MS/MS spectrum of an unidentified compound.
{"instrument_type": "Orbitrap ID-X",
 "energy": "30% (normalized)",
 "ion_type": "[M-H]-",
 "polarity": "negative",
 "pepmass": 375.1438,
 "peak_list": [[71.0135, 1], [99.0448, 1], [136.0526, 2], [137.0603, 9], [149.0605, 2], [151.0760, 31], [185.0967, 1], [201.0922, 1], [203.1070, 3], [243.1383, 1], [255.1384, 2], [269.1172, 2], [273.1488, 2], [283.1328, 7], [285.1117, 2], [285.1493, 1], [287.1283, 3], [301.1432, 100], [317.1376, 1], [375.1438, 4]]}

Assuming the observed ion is [M-H]-, M is 375.1438 + 1.0073 = 376.1511 Da.
For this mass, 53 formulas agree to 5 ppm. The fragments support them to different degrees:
C14H25N4O6P -0.3 ppm, 100%
C15H25ClN4O5 -0.7 ppm, 99%
C13H21FN6O6 +1.1 ppm, 99%
C20H24O7 -3.0 ppm, 99%
Result: C20H24O7 (-3.0 ppm, RDBE 9). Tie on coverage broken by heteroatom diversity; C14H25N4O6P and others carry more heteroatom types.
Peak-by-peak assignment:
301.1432 C18H21O4-, loss of C2H2O3
283.1328 C18H19O3-, loss of C2H4O4
151.0760 C9H11O2-, loss of C11H12O5
137.0603 C8H9O2-, loss of C12H14O5
NP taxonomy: Terpenoids > Triterpenoids > Quassinoids
We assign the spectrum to Ailanthone, formula C20H24O7, SMILES C=C1C(O)C2(O)OCC34C(CC5C(C)=CC(=O)C(O)C5(C)C23)OC(=O)CC14.
